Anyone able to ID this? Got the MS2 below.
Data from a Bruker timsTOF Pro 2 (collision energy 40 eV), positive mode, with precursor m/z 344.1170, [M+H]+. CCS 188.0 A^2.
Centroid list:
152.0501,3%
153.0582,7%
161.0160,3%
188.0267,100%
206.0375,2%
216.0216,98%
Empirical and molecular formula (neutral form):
C18H18ClN3O2
Proper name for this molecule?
1-[5-(4-chlorophenyl)pyridine-3-carbonyl]-N-methylpyrrolidine-2-carboxamide
Structure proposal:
N1(C(=O)c2cncc(-c3ccc(Cl)cc3)c2)CCCC1C(=O)NC
